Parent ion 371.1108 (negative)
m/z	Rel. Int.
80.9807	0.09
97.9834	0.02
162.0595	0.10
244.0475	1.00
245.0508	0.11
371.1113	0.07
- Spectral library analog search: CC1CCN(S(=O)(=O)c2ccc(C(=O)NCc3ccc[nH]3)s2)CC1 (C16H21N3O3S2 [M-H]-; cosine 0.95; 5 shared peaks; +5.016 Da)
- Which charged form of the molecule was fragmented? [M-H]-
- Chemical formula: C16H24N2O4S2
- formula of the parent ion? C16H23N2O4S2-
- Structure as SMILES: CC1CCN(S(=O)(=O)c2ccc(C(=O)NCC3(C)COC3)s2)CC1
- Exam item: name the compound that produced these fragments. N-[(3-methyloxetan-3-yl)methyl]-5-[(4-methylpiperidin-1-yl)sulfonyl]thiophene-2-carboxamide
- Instrument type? Bruker timsTOF Pro 2
- Energy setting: stepped 20/40/60 eV
- Collision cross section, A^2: 193.1
